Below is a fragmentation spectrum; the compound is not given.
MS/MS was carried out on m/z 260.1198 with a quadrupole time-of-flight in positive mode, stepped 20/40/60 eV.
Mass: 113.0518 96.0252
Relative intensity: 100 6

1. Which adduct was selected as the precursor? [M+H]+
2. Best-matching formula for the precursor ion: C14H15FN3O+
3. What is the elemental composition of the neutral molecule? C14H14FN3O
4. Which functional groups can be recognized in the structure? urea; benzene ring; pyridine; aryl fluoride
5. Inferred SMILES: CC(NC(=O)Nc1ccncc1F)c1ccccc1
